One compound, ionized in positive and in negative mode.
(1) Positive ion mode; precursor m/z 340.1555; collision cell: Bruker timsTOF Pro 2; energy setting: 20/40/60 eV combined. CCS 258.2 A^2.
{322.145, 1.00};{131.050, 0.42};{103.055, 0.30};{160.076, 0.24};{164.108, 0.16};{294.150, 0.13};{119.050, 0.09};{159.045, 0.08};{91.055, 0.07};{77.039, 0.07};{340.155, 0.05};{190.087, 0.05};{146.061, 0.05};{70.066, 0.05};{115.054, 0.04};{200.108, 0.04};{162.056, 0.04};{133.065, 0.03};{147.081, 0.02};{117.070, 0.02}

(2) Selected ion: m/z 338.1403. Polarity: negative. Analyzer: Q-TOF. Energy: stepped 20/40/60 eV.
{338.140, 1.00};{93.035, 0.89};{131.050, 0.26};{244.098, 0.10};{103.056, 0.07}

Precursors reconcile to 339.1482 from 340.1555 as [M+H]+, 339.1476 from 338.1403 as [M-H]-.
formula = C20H21NO4
fragments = from the [M+H]+ precursor, 322.145 C20H20NO3+, 164.108 C10H14NO+, 160.076 C10H10NO+, 131.050 C9H7O+, 103.055 C8H7+
smiles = O=C(O)c1ccccc1CCC(=O)N1CCC(Oc2ccccc2)C1
